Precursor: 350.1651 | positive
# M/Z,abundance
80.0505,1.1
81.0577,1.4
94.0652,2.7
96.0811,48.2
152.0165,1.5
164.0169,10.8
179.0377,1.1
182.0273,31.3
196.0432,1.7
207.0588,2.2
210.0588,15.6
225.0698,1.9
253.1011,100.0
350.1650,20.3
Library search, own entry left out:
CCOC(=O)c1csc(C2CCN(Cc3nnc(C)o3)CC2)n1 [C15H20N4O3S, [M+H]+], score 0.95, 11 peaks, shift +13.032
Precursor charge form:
[M+H]+
neutral_monoisotopic_mass:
349.1572
Formula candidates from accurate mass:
C16H23N5O2S (+1.7 ppm), C10H23ClF3N7O (-7.6 ppm), C14H22F3N5S (+8.7 ppm), C21H23N3S (-9.9 ppm); 53 CHNOPSFCl formulas within 10 ppm
Predicted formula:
C16H23N5O2S
Degrees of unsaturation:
8
In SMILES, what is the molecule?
CCOC(=O)c1csc(C2CCN(Cc3nnc(C)n3C)CC2)n1
MS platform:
Bruker timsTOF Pro 2
Collision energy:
stepped 20/40/60 eV
CCS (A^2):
180.4
